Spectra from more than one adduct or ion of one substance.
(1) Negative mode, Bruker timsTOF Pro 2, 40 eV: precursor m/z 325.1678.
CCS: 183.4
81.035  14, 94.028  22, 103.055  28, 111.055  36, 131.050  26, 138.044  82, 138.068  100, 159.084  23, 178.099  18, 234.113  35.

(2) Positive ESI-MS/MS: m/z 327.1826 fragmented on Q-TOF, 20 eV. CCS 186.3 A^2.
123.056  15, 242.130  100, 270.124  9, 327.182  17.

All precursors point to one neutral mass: 326.1751 from 325.1678 as [M-H]-; 326.1753 from 327.1826 as [M+H]+.
1. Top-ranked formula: C18H22N4O2
2. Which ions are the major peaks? from the [M+H]+ precursor, 270.124 C15H16N3O2+, 242.130 C14H16N3O+, 123.056 C6H7N2O+
3. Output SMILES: Cc1cc(C(=O)NC(Cc2ccccc2)C(=O)NC2CC2)n(C)n1
